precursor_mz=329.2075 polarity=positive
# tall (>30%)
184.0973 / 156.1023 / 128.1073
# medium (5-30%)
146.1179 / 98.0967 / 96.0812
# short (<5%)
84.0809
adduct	[M+H]+
neutral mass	328.1998
formula	C16H28N2O5
smiles	C1CC(OCCO)CCN1C(=O)CN1CCCCC(OC)C1=O
instrument	Bruker timsTOF Pro 2
collision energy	20/40/60 eV combined
ccs	178.4
